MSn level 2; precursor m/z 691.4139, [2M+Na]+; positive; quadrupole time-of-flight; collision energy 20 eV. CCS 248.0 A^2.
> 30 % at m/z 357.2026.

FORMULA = C16H26N6O2
